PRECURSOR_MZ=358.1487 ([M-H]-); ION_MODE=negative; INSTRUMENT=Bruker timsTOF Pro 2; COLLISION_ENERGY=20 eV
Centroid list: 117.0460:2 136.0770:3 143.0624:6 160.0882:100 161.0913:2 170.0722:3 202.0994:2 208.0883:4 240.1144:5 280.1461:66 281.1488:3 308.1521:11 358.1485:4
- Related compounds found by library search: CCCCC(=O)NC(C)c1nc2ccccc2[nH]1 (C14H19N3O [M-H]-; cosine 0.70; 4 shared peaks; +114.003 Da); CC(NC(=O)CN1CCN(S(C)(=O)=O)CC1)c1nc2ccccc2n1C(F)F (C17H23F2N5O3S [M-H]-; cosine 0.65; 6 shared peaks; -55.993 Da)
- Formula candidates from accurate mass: C18H19F2N5O (+0.6 ppm), C14H26N5O2PS (+4.2 ppm), C15H25F4NO2S (+4.9 ppm), C15H29ClF2NO2P (-9.1 ppm); 62 CHNOPSFCl formulas within 10 ppm
- From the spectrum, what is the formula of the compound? C18H19F2N5O
- Key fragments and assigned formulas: 308.1521 C17H18N5O-; 280.1461 C17H18N3O-; 160.0882 C9H10N3-
- Proper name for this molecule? 3-[3-(but-3-yn-1-yl)-3H-diazirin-3-yl]-N-{1-[1-(difluoromethyl)-1H-1,3-benzodiazol-2-yl]ethyl}propanamide
- Proposed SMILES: C#CCCC1(CCC(=O)NC(C)c2nc3ccccc3n2C(F)F)N=N1
